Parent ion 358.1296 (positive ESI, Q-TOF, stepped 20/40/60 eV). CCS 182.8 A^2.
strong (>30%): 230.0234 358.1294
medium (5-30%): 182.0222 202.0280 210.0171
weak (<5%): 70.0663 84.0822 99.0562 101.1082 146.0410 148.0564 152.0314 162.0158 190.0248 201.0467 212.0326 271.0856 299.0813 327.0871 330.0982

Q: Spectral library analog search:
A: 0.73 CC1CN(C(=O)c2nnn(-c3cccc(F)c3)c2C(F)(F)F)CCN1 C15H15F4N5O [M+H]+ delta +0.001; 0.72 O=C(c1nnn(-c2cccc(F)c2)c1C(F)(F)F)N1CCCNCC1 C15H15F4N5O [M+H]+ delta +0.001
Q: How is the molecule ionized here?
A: [M+H]+
Q: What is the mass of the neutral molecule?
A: 357.1213
Q: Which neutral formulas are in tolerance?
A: C15H15F4N5O (+2.9 ppm), C11H21ClF5N3O2 (-5.4 ppm), C12H19F4N5OS (-6.5 ppm), C11H22Cl2FN7O (-6.6 ppm); 72 CHNOPSFCl formulas within 10 ppm
Q: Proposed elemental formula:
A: C15H15F4N5O
Q: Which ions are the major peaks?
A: 327.0871 C14H11F4N4O+; 99.0562 C4H7N2O+
Q: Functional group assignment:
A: amide, secondary amine, benzene ring, pyrrolidine, trifluoromethyl, aryl fluoride
Q: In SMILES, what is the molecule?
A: FC(F)(F)c1c(C(=O)N(C)C2CCNC2)nnn1-c1cccc(F)c1
